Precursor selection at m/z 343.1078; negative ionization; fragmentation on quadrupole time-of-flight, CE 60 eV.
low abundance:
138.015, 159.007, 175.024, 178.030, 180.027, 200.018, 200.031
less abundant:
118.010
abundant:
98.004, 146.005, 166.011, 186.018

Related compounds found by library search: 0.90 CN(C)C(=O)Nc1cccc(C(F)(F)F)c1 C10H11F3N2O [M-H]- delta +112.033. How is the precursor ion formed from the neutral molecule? [M-H]-. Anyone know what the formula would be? C16H16F4N2O2. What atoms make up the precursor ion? C16H15F4N2O2-. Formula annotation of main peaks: 186.018 C8H3F3NO-; 166.011 C8H2F2NO-; 118.010 C7HFN-. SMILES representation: O=C(Nc1cc(C(F)(F)F)ccc1F)C1CCCN1C(=O)C1CC1.
